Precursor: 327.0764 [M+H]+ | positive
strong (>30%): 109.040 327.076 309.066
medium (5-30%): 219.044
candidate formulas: C15H11ClN6O (+2.6 ppm), C10H16F5O4P (-4.6 ppm), C17H17ClF2S (-5.0 ppm), C10H11ClF4N6 (+6.6 ppm); 92 CHNOPSFCl formulas within 10 ppm
formula: C15H11ClN6O
smiles: Cc1cc(C(=O)Nc2ccn(-c3ccc(C#N)cc3Cl)n2)[nH]n1
instrument: Bruker timsTOF Pro 2
collision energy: 20 eV
ccs: 178.7
